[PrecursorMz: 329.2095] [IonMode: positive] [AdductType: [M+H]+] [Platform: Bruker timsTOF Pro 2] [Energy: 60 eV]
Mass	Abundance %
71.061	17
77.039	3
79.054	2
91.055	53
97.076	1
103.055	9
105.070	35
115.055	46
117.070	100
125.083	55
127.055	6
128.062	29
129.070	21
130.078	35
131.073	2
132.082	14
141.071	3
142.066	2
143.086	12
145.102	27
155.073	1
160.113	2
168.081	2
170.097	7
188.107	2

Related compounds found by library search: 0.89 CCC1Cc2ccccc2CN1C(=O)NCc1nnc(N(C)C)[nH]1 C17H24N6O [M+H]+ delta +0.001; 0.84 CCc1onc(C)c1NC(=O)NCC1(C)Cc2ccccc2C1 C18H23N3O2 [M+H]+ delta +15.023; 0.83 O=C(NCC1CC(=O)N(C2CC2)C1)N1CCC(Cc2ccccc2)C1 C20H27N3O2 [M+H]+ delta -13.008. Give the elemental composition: C17H24N6O. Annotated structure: CCC1c2ccccc2CCN1C(=O)NCc1nnc(N(C)C)[nH]1.
